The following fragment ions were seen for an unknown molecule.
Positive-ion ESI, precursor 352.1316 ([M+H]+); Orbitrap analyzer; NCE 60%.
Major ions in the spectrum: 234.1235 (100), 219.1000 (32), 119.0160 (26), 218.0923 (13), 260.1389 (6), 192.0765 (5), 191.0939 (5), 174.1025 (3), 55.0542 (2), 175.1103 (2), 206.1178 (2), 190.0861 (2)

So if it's [M+H]+, the molecule itself is 352.1316 - 1.0073 = 351.1243 Da.
Formula: C16H21N3O4S, -2.7 ppm, RDBE 8 (one of 40 candidates at 5 ppm).
Assigned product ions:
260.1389 C14H18N3O2+, loss of C2H4O2S
234.1235 C12H16N3O2+, loss of C4H6O2S
219.1000 C11H13N3O2+, loss of C5H9O2S
218.0923 C11H12N3O2+, loss of C5H10O2S
192.0765 C9H10N3O2+, loss of C7H12O2S
119.0160 C4H7O2S+, loss of C12H15N3O2
Q: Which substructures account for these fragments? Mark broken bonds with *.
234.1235 *n1nc(C)c2c(C(=O)OC)cc(C(C)C)nc21
192.0765 *c1cc(C(=O)OC)c2c(C)nn(*)c2n1
119.0160 *C1CCS(=O)(=O)C1
Hence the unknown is COC(=O)c1cc(C(C)C)nc2c1c(C)nn2C1CCS(=O)(=O)C1, corresponding to C16H21N3O4S.
